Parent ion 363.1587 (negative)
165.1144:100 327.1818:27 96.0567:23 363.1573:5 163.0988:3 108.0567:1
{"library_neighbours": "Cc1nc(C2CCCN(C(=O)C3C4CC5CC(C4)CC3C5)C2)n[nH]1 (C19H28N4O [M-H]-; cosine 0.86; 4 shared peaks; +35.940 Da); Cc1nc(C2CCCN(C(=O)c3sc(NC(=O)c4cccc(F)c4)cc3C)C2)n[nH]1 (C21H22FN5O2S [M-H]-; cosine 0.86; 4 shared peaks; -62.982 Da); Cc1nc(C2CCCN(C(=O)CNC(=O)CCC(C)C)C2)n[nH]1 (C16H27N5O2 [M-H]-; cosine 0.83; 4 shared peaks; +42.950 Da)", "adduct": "[M+Cl]-", "candidate_formulas": "C15H28ClF3N2 (0.0 ppm), C18H24N4O2 (-1.9 ppm), C11H21FN10O (+2.8 ppm); 17 CHNOPSFCl formulas within 5 ppm", "formula": "C18H24N4O2", "fragments": "327.1818 C18H23N4O2-, 165.1144 C8H13N4-, 96.0567 C4H6N3-", "neutral_losses": "ClH (hydrogen chloride) to 327.1818", "smiles": "COc1ccc(CCC(=O)N2CCCC(c3n[nH]c(C)n3)C2)cc1", "name": "3-(4-METHOXYPHENYL)-1-[3-(5-METHYL-4H-1,2,4-TRIAZOL-3-YL)PIPERIDIN-1-YL]PROPAN-1-ONE", "instrument": "Orbitrap ID-X, MSn scans merged into one pseudo-MS2", "collision_energy": "merged NCE 15/20/40/60"}
